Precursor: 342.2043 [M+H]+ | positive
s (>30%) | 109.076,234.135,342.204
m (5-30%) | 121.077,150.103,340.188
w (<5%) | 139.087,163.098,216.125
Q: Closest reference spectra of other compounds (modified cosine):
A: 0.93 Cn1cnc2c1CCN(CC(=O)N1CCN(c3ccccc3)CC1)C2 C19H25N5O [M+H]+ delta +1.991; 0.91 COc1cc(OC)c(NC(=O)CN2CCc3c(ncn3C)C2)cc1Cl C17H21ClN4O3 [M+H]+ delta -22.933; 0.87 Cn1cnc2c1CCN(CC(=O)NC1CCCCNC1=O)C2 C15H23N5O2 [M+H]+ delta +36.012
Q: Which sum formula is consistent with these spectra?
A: C17H23N7O
Q: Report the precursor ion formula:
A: C17H24N7O+
Q: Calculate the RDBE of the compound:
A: 10
Q: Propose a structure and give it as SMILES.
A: Cn1cnc2c1CCN(CC(=O)N1CCN(c3ncccn3)CC1)C2
Q: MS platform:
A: Bruker timsTOF Pro 2
Q: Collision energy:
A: 20 eV
Q: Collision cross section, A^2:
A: 187.6
